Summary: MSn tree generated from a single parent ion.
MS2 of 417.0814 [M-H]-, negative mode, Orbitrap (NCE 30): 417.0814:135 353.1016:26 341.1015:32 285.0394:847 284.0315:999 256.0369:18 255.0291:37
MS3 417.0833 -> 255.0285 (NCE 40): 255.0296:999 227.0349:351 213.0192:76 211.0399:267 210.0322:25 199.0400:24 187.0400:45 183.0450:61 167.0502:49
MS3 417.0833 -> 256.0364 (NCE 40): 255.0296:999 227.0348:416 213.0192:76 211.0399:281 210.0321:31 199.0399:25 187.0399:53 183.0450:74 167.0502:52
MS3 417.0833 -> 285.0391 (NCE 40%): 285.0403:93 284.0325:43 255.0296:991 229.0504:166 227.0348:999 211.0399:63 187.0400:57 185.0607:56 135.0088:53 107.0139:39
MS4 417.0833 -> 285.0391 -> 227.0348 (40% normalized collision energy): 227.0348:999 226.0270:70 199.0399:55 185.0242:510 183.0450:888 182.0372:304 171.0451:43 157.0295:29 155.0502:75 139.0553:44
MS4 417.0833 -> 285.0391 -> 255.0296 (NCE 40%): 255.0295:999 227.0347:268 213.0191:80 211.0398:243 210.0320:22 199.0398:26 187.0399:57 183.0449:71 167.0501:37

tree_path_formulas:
C20H17O10- -(C6H10O5)-> C14H7O5-
C20H17O10- -(C6H9O5)-> C14H8O5-
C20H17O10- -(C5H8O4)-> C15H9O6- -(C2H2O2)-> C13H7O4-
C20H17O10- -(C5H8O4)-> C15H9O6- -(CH2O)-> C14H7O5-
formula	C20H18O10
smiles	O=c1c(OC2OC(CO)C(O)C2O)c(-c2ccc(O)cc2)oc2cc(O)cc(O)c12
name	Juglanin
